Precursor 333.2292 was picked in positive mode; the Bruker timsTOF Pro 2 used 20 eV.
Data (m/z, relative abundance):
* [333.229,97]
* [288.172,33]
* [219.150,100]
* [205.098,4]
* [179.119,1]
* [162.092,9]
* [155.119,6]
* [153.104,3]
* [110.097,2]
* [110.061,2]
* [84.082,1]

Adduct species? [M+H]+. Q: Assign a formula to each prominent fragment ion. 288.172 C16H22N3O2+; 219.150 C13H19N2O+; 162.092 C10H12NO+. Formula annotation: C18H28N4O2. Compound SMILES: CN(C)C(=O)N1CCC(NC2CCCOC2c2ccncc2)CC1.
